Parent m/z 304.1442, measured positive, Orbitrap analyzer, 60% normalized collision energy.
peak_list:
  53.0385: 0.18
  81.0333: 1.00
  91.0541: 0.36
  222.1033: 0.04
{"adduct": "[M+H]+", "formula": "C19H17N3O", "fragments": "91.0541 C7H7+, 81.0333 C5H5O+, 53.0385 C4H5+", "diagnostic_ions": "91.0541 = benzyl/tropylium", "rdbe": "13", "smiles": "c1ccc(Cn2c(NCc3ccco3)nc3ccccc32)cc1"}
